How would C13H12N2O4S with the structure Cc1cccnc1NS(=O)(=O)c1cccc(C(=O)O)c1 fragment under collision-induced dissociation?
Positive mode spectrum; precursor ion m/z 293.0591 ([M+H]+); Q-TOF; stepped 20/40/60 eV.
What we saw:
80.0500 = 19, 81.0576 = 10, 91.0424 = 7, 107.0608 = 10, 108.0685 = 88, 183.0923 = 4, 275.0494 = 4, 293.0599 = 100
